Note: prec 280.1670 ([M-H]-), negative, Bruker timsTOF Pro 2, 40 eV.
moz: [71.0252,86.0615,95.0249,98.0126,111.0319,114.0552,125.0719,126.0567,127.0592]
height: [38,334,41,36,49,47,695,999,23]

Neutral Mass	281.1739
Candidate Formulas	C14H23N3O3 (+1.2 ppm), C13H28ClNO3 (-5.3 ppm), C14H26ClF2N (+7.4 ppm), C12H20FN7 (-7.6 ppm); 11 CHNOPSFCl formulas within 10 ppm
Formula	C14H23N3O3
Smiles	CCC(C(=O)NCc1nc(C)no1)C1(O)CCCCC1
